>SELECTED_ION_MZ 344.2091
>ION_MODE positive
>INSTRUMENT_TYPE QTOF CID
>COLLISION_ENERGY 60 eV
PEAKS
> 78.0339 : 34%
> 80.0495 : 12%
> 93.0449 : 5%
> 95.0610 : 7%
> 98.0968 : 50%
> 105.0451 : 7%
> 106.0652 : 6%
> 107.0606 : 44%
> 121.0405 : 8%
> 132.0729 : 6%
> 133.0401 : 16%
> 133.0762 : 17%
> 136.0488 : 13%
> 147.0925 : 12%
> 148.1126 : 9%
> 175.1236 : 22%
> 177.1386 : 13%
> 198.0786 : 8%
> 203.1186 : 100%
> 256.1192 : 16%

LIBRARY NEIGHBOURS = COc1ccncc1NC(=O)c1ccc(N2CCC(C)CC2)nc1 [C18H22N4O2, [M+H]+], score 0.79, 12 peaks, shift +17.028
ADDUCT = [M+H]+
NEUTRAL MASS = 343.2008
FORMULA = C18H25N5O2
SMILES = COCCn1ccc(NC(=O)c2ccc(N3CCC(C)CC3)nc2)n1
